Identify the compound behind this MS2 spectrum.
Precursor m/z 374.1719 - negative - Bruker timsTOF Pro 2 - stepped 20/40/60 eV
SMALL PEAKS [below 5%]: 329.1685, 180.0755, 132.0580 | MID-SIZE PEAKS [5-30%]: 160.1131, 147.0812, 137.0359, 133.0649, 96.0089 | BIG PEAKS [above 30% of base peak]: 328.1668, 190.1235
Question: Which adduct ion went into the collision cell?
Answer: [M+HCOO]-
Question: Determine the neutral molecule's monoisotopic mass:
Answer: 329.1739
Question: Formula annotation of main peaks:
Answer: 328.1668 C18H22N3O3-, 190.1235 C12H16NO-, 160.1131 C11H14N-
Question: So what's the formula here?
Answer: C18H23N3O3
Question: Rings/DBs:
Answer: 9
Question: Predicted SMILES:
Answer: CCc1ccc(C2CN(C(=O)NCc3cc(C)no3)CCO2)cc1
